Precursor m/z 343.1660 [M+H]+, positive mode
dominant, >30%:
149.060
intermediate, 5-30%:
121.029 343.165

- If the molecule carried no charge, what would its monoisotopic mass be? 342.1580
- From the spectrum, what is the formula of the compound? C19H22N2O4
- Name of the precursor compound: N-[1-(4-ethoxybenzoyl)piperidin-4-yl]furan-3-carboxamide
- 2D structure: c1occc1C(=O)NC1CCN(C(=O)c2ccc(OCC)cc2)CC1
- Instrument: Bruker timsTOF Pro 2
- Energy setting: 20 eV
- Collision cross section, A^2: 188.1
